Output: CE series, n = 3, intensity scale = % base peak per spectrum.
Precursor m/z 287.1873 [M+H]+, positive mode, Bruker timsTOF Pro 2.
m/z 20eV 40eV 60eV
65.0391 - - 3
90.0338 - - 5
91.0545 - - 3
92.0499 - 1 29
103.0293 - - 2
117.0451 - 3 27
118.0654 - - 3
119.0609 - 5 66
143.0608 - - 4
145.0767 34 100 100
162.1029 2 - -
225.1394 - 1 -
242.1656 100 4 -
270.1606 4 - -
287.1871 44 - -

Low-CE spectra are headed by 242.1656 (C15H20N3+); high-CE spectra are headed by 145.0767 (C9H9N2+).
Give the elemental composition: C16H22N4O
Structure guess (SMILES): C(N)(=O)C1(NCc2cn3c(C)cccc3n2)CCCCC1
